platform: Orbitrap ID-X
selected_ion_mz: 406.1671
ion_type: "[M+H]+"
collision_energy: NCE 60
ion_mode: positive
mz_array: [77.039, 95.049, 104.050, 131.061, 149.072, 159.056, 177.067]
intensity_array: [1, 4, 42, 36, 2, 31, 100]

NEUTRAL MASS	405.1601
PRECURSOR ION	C22H21FN5O2+
FORMULA	C22H20FN5O2
RDBE	15
SMILES	Cc1cc(C(=O)N2CCCC(c3nc(-c4cccc(F)c4)no3)C2)c2[nH]ncc2c1
